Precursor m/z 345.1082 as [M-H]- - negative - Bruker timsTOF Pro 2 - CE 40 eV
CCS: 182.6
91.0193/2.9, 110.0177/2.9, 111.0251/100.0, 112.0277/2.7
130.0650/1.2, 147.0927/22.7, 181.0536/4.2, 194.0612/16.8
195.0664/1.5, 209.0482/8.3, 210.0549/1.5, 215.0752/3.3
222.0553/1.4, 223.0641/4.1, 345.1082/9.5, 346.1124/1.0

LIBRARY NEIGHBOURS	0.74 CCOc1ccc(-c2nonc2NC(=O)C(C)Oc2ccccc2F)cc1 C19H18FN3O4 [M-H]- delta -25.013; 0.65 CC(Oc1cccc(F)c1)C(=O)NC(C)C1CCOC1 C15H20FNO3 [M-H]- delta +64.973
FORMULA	C18H19FN2O2S
PRECURSOR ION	C18H18FN2O2S-
FRAGMENTS	194.0612 C13H8NO-, 147.0927 C9H11N2-, 111.0251 C6H4FO-
GROUPS	amide, phenol, tertiary amine, thioether, benzene ring, aryl fluoride
SMILES	O=C(Nc1ccccc1CN1CCSCC1)c1ccc(O)cc1F
